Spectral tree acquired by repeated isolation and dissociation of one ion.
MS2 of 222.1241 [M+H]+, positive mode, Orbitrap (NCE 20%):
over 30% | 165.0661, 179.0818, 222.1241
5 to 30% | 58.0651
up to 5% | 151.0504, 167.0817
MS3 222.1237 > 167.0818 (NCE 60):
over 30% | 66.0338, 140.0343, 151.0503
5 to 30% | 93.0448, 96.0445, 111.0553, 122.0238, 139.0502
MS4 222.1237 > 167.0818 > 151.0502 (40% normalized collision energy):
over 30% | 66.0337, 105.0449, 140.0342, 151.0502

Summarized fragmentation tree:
C11H16N3O2+ -(C3H5N)-> C8H11N2O2+ -(CH4)-> C7H7N2O2+
{"formula": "C11H15N3O2", "smiles": "O=C(O)c1ccnc(N2CCCNCC2)c1"}
